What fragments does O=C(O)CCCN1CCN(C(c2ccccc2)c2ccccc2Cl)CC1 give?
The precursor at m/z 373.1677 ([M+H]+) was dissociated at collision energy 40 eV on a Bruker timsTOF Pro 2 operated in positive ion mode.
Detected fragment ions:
165.071 41 <C13H9+>
166.079 74 <C13H10+>
201.048 100 <C13H10Cl+>
CCS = 193.5
